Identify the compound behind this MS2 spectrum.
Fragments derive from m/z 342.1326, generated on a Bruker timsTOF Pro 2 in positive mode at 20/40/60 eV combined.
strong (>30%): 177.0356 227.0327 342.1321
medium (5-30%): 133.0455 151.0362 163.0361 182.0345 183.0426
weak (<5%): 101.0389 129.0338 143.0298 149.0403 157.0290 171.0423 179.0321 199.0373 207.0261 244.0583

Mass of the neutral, [M+H]+ basis: 342.1326 - 1.0073 = 341.1253 Da
Got 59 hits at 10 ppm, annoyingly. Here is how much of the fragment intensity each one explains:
C14H19F4NO4 +0.9 ppm, 96%
C12H16FN7O4 +1.6 ppm, 97%
C17H18F3NO3 +4.2 ppm, 100%
C13H17F2N7S +5.6 ppm, 91%
Most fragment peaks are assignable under C17H18F3NO3, so it is kept (+4.2 ppm, RDBE 8).
Peak-by-peak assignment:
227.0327 C11H6F3O2+, loss of C6H13NO
199.0373 C10H6F3O+, loss of C7H13NO2
183.0426 C10H6F3+, loss of C7H13NO3
182.0345 C10H5F3+, loss of C7H14NO3
163.0361 C7H6F3O+, loss of C10H13NO2
Fragment-to-structure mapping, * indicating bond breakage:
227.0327 *C(=O)C1=Cc2ccccc2OC1C(F)(F)F
199.0373 *C1=Cc2ccccc2OC1C(F)(F)F
Our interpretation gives N-[1-(oxolan-3-yl)ethyl]-2-(trifluoromethyl)-2H-chromene-3-carboxamide (C17H18F3NO3): CC(NC(=O)C1=Cc2ccccc2OC1C(F)(F)F)C1CCOC1
